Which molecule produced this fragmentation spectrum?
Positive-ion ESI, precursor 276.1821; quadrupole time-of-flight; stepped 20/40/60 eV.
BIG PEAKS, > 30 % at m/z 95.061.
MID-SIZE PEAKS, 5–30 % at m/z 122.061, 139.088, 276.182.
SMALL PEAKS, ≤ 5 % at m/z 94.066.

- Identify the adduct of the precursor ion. [M+H]+
- Mass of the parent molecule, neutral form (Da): 275.1746
- Which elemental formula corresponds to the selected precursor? C14H22N5O+
- What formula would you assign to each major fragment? 139.088 C7H11N2O+; 122.061 C7H8NO+; 95.061 C5H7N2+
- m/z 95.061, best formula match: C5H7N2+
- Loss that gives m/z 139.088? C7H11N3
- Provide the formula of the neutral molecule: C14H21N5O
- What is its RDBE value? 7
- Structural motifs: tertiary amine; piperidine; pyrazole
- Give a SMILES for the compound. Cc1nnc(C2CCCN(Cc3ccnn3C)C2C)o1
